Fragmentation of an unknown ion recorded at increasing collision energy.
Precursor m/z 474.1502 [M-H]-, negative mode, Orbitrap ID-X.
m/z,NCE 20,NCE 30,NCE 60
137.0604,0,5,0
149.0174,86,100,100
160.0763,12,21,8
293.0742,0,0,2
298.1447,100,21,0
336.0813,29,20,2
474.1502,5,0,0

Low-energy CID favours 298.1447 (C18H20NO3-), whereas high-energy CID favours 149.0174 (C7H5N2S-).
For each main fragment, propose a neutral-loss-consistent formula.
336.0813 C18H14N3O2S-; 298.1447 C18H20NO3-; 160.0763 C10H10NO-; 149.0174 C7H5N2S-
What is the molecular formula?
C26H25N3O4S
What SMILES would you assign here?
COc1ccc(C2C(C(=O)Nc3nc4ccccc4s3)=C(C)NC3=C2C(=O)CCC3)c(OC)c1
What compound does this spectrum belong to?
N-(1,3-BENZOTHIAZOL-2-YL)-4-(2,4-DIMETHOXYPHENYL)-2-METHYL-5-OXO-1,4,5,6,7,8-HEXAHYDROQUINOLINE-3-CARBOXAMIDE
